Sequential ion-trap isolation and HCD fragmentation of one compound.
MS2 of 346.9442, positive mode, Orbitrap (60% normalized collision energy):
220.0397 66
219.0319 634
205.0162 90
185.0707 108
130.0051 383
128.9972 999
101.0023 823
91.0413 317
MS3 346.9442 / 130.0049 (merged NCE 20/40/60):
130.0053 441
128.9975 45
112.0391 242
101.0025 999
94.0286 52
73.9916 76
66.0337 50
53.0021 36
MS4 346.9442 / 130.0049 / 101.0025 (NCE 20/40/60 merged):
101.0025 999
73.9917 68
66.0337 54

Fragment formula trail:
C11H9ClIN2O+, minus C6H4IN gives C5H5ClNO+, minus CHO gives C4H4ClN+
1. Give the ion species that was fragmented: [M+H]+
2. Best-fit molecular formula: C11H8ClIN2O
3. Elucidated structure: Cc1nc(I)ccc1Oc1ccnc(Cl)c1
